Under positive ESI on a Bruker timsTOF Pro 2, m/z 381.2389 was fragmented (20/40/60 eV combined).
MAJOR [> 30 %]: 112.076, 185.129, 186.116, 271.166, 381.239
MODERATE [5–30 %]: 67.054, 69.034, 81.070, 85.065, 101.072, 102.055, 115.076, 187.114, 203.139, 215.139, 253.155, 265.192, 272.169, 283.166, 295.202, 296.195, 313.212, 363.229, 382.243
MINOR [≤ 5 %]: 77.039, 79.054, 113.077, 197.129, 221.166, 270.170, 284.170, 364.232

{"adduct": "[M+H]+", "formula": "C20H32N2O5", "smiles": "O=C(COCC1CCCO1)N1CCN(C(=O)C2CC2)C2(CCOCC2)CC1"}
